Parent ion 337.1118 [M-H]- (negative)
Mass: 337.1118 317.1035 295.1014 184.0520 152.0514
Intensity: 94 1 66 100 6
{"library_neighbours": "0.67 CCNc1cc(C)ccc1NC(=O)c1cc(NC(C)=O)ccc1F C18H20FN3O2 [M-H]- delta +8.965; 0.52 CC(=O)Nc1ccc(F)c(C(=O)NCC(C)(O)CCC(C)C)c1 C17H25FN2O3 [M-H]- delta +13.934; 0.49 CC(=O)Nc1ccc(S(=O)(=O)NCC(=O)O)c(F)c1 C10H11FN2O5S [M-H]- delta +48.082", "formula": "C18H15FN4O2", "fragments": "295.1014 C16H12FN4O-; 184.0520 C10H6N3O-; 152.0514 C8H7FNO-", "neutral_losses": "C2H2O (ketene) to 295.1014", "rdbe": "13", "smiles": "c1(C(=O)Nc2cccc(-c3ncc[nH]3)c2)cc(NC(C)=O)ccc1F", "instrument": "Bruker timsTOF Pro 2", "collision_energy": "20 eV", "ccs": "186.3"}
